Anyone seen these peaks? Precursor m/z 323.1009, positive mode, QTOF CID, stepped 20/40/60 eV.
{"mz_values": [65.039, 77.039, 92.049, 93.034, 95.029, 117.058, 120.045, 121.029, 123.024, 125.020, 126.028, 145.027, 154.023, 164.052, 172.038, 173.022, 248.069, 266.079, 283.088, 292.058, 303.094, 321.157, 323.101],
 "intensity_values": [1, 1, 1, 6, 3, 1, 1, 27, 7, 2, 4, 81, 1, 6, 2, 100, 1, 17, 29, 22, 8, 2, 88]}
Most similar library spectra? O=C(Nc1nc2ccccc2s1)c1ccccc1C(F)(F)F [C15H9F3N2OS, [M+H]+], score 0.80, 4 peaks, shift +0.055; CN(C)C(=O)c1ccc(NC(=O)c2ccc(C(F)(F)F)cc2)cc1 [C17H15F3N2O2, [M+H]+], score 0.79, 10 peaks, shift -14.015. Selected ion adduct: [M+H]+. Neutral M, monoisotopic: 322.0929. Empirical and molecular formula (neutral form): C16H13F3N2O2. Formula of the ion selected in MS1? C16H14F3N2O2+. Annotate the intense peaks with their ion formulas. 292.058 C15H9F3NO2+, 283.088 C16H12FN2O2+, 266.079 C14H11F3NO+, 173.022 C8H4F3O+, 145.027 C7H4F3+. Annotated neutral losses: CH5N (methylamine) to 292.058. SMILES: CNC(=O)c1ccc(NC(=O)c2ccc(C(F)(F)F)cc2)cc1.
